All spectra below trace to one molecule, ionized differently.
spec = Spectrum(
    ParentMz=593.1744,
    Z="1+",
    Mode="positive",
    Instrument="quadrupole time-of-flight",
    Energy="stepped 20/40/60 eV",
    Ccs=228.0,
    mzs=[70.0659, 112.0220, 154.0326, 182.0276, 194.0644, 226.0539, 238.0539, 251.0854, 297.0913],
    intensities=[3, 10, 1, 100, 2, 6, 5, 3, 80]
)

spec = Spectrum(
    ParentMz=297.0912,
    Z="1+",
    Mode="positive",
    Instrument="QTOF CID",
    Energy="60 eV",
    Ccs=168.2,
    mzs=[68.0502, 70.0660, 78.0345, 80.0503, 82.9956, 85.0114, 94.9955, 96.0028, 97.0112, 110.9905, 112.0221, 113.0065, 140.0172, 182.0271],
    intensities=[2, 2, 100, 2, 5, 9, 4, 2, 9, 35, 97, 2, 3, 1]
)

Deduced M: 296.0836 from 593.1744 as [2M+H]+, 296.0839 from 297.0912 as [M+H]+.
formula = C13H16N2O4S
fragments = from the [M+H]+ precursor, 112.0221 C5H6NS+, 110.9905 C5H3OS+, 97.0112 C5H5S+, 85.0114 C4H5S+, 78.0345 C5H4N+
smiles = OC(=O)C1CCCN1C(=O)c1ccc(CNC(C)=O)s1
